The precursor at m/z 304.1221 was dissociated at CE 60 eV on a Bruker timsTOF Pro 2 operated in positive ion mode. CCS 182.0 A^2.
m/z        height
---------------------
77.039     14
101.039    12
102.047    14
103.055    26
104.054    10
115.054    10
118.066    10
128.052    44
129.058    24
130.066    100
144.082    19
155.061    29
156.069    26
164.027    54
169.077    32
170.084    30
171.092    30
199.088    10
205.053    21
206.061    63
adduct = [M+H]+
neutral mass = 303.1138
precursor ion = C16H19ClN3O+
fragments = 205.053 C11H10ClN2+; 171.092 C11H11N2+; 170.084 C11H10N2+; 156.069 C10H8N2+; 155.061 C10H7N2+; 130.066 C9H8N+; 129.058 C9H7N+; 128.052 C9H6N+
diagnostic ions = 77.039 = phenyl
formula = C16H18ClN3O
rdbe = 9
groups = amide; benzene ring; pyrazole; aryl chloride
smiles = Cc1nn(-c2ccc(C(=O)NCC3CC3)cc2)c(C)c1Cl
